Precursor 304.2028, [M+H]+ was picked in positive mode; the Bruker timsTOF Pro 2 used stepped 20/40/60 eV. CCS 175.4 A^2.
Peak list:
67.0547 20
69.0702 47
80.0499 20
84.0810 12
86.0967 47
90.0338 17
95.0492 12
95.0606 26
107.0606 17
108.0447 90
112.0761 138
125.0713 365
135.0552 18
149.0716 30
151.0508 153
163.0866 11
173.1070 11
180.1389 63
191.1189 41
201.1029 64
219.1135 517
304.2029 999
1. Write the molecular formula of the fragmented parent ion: C17H26N3O2+
2. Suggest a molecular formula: C17H25N3O2
3. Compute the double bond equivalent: 7
4. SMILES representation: O=C(C1CCC(Nc2cc(CO)ccn2)C1)N1CCCCC1
